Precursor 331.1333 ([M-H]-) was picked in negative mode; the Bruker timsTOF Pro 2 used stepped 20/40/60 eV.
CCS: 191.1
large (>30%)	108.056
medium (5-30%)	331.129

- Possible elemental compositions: C17H21ClN4O (+0.6 ppm), C15H17FN6O2 (+2.6 ppm), C15H26ClN2O2P (-4.4 ppm), C14H27ClF2O2S (+5.2 ppm), C10H23F2N4O4P (-5.8 ppm); 61 CHNOPSFCl formulas within 10 ppm
- Which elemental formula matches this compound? C17H21ClN4O
- MS2 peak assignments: 108.056 C5H6N3-
- Any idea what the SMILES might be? Cc1nnc(C(C)NC(=O)C2(c3cccc(Cl)c3)CC(C)C2)[nH]1
